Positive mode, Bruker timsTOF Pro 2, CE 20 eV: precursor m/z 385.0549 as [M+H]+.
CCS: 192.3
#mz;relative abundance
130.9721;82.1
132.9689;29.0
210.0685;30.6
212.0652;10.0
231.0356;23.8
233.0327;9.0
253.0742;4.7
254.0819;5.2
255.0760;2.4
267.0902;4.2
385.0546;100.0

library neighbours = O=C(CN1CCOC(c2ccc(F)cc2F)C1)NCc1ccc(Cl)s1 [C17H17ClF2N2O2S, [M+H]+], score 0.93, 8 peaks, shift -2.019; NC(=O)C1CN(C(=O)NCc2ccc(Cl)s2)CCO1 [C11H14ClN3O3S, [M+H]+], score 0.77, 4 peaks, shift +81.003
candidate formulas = C13H5FN10O4 (-0.8 ppm), C14H17N4O3PS2 (-0.9 ppm), C17H18Cl2N2O2S (+2.7 ppm), C15H11ClF6N2O (+3.2 ppm), C18H10ClF5N2 (+6.1 ppm); 214 CHNOPSFCl formulas within 10 ppm
formula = C17H18Cl2N2O2S
fragments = 267.0902 C13H16ClN2O2+, 254.0819 C12H15ClN2O2+, 253.0742 C12H14ClN2O2+, 231.0356 C9H12ClN2OS+, 210.0685 C11H13ClNO+, 130.9721 C5H4ClS+
smiles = O=C(CN1CCOC(c2ccccc2Cl)C1)NCc1ccc(Cl)s1
